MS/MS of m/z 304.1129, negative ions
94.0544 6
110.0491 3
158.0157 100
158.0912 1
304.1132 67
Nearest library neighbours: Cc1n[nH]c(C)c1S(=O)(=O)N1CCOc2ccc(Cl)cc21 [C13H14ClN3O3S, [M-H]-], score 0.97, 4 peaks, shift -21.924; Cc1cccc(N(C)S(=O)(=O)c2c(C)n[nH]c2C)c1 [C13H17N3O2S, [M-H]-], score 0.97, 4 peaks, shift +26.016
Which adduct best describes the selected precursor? [M-H]-
Neutral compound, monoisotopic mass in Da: 305.1198
Top-ranked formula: C15H19N3O2S
What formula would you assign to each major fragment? 158.0157 C5H6N2O2S-, 94.0544 C5H6N2-
SMILES: Cc1ccc2c(c1)CCCN2S(=O)(=O)c1c(C)n[nH]c1C
Identify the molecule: 1-[(3,5-dimethyl-1H-pyrazol-4-yl)sulfonyl]-6-methyl-1,2,3,4-tetrahydroquinoline
Instrument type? Bruker timsTOF Pro 2
Collision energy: 20 eV
CCS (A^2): 168.3
